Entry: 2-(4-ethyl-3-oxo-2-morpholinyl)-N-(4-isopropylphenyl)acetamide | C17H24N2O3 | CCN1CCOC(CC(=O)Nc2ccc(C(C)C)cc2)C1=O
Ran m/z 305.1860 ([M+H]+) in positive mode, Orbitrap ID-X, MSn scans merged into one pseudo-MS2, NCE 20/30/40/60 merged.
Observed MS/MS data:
Moderate, 5-30% | 86.0598 / 201.1232 / 245.1649
Major, above 30% of base peak | 44.0495 / 72.0443 / 100.0755 / 128.0704 / 305.1853
